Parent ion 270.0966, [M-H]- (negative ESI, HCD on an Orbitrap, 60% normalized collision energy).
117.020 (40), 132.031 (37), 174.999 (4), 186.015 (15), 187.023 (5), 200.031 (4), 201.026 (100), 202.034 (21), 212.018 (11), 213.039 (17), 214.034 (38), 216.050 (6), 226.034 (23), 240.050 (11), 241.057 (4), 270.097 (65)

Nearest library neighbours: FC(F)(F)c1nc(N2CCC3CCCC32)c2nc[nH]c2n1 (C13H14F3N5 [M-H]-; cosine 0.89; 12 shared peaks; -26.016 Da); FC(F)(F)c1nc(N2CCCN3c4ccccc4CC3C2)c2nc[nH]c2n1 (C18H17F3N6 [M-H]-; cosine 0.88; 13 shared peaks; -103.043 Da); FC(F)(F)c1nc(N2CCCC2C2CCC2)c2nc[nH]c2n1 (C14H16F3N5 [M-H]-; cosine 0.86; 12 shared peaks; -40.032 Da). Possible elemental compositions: C13H18FNO2S (-1.3 ppm), C8H19ClFN5S (+1.9 ppm), C11H12F3N5 (-2.2 ppm), C7H18ClN5O4 (-3.2 ppm), C6H18FN7S2 (-3.8 ppm); 9 CHNOPSFCl formulas within 5 ppm. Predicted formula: C11H12F3N5. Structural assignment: [nH]1cnc2nc(C(F)(F)F)nc(N3CCCCC3)c12.
